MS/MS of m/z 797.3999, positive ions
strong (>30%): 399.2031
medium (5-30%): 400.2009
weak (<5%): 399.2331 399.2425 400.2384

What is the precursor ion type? [2M+H]+. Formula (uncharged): C21H26N4O4. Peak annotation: 399.2031 C21H27N4O4+. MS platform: Bruker timsTOF Pro 2. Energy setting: 20 eV. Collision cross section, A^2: 284.4.
